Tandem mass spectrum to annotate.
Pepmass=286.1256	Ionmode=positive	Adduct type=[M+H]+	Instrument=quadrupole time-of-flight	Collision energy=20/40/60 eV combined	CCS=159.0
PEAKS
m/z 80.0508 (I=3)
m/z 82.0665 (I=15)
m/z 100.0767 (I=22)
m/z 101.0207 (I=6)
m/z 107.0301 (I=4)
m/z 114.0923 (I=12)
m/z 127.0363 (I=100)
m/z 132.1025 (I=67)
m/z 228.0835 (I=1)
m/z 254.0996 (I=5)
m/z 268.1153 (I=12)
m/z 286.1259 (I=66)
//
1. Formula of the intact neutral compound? C14H17F2NO3
2. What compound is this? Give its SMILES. COC1CC(CO)N(C(=O)Cc2c(F)cccc2F)C1
